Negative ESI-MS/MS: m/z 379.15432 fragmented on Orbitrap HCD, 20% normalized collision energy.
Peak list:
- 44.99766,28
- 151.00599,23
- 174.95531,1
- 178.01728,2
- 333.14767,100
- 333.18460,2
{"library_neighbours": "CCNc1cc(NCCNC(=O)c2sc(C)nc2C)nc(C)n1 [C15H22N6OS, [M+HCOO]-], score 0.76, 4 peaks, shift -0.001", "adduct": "[M+HCOO]-", "neutral_mass": "334.1560", "formula": "C17H23ClN4O", "fragments": "333.14767 C17H22ClN4O-", "rdbe": "8", "smiles": "CC(C)(C)CC(C)(C)NC(=O)c1cc(-n2cnnc2)ccc1Cl"}
